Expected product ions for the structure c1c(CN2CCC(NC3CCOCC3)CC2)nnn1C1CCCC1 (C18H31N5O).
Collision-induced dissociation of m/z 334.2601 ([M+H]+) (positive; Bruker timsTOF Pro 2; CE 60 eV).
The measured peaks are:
large (> 30 %)	122.0970 [C8H12N+] 77.0395 [C6H5+] 94.0661 [C6H8N+] 80.0503 [C5H6N+] 91.0549 [C7H7+] 84.0816 [C5H10N+]
medium (5–30 %)	67.0551 [C5H7+] 93.0705 [C7H9+] 93.0581 [C6H7N+] 79.0550 [C6H7+] 82.0660 [C5H8N+] 106.0662 [C7H8N+] 107.0735 [C7H9N+] 83.0612 120.0813 [C8H10N+] 154.1237 [C9H16NO+]
